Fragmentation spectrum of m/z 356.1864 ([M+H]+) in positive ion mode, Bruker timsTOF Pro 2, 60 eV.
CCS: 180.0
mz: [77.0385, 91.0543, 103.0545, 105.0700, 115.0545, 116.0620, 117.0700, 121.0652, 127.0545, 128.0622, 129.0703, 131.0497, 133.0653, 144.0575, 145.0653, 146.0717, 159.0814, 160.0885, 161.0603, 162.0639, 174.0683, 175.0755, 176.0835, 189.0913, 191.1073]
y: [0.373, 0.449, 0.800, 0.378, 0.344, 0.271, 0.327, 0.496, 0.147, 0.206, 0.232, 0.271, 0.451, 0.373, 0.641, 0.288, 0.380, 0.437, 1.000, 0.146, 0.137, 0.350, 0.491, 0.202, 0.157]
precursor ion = C21H26NO4+
fragments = 176.0835 C11H12O2+; 161.0603 C10H9O2+; 145.0653 C10H9O+; 121.0652 C8H9O+; 103.0545 C8H7+
diagnostic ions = 91.0543 = benzyl/tropylium; 77.0385 = phenyl
formula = C21H25NO4
smiles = COc1cc(CC2CN(C(=O)C(O)Cc3ccccc3)C2)cc(OC)c1
